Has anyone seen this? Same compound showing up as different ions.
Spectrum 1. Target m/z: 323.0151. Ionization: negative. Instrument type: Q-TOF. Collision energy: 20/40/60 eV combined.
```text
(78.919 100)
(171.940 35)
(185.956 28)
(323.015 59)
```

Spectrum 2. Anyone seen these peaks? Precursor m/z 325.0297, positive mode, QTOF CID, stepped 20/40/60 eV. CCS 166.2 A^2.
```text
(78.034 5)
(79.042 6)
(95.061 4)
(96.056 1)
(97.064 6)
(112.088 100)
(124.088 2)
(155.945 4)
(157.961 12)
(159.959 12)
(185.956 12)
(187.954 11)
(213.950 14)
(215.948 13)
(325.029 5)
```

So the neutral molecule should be 324.0224 from 323.0151 as [M-H]-; 324.0224 from 325.0297 as [M+H]+.
1. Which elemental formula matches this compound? C12H13BrN4O2
2. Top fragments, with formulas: from the [M-H]- precursor, 185.956 C6H5BrNO-; 171.940 C5H3BrNO-; 78.919 Br-
3. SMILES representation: Cc1cc(NC(=O)Cn2cc(Br)ccc2=O)n(C)n1
